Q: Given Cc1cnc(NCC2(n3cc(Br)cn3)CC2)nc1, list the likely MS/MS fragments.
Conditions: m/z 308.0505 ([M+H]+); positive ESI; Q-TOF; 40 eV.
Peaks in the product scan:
major (above 30% of base peak) at m/z 146.9558 [C3H4BrN2+] 158.9557 [C4H4BrN2+] 198.9868 [C7H8BrN2+].
moderate (5-30%) at m/z 93.0578 110.0718 [C5H8N3+] 119.0610 [C7H7N2+] 120.0684 [C7H8N2+] 122.0717 [C6H8N3+] 143.9450 147.0797 [C8H9N3+] 162.1032 [C9H12N3+] 170.9556 [C5H4BrN2+] 214.1093 [C11H12N5+].
minor (below 5%) at m/z 93.0453 [C5H5N2+] 201.1140.
